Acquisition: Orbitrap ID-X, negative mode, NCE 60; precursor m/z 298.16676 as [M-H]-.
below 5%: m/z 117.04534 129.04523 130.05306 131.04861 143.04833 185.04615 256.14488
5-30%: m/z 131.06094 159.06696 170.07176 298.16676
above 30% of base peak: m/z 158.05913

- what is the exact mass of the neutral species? 299.1746
- Based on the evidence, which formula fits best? C16H21N5O
- Identify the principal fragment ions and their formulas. 185.04615 C9H5N4O-, 159.06696 C8H7N4-, 158.05913 C8H6N4-
- Which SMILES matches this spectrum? c1cc(-c2ncn[nH]2)ccc1NC(=O)CCC1CCNCC1
